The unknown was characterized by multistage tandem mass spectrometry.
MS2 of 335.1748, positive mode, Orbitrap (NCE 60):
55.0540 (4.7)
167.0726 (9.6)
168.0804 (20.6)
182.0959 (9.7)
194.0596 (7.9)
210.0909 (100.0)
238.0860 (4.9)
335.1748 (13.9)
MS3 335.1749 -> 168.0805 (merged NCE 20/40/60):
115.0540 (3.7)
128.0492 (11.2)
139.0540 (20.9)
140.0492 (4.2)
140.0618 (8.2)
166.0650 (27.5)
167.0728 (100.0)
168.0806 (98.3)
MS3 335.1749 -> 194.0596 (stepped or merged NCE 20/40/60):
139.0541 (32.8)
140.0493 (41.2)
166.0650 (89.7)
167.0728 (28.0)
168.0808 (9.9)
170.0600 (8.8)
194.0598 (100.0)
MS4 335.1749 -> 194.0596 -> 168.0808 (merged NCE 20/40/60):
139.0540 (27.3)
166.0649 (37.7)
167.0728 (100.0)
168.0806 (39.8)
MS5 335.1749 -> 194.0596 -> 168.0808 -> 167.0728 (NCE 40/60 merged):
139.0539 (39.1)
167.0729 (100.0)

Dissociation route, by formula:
C21H23N2O2+ -(C9H13NO2)-> C12H10N+
C21H23N2O2+ -(C8H15NO)-> C13H8NO+
- Ion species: [M+H]+
- Proposed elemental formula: C21H22N2O2
- Compound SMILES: Cc1ccc(-c2cc(C(=O)N3CCCCCC3)c3ccccc3n2)o1
- Proper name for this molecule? azepan-1-yl[2-(5-methylfuran-2-yl)quinolin-4-yl]methanone
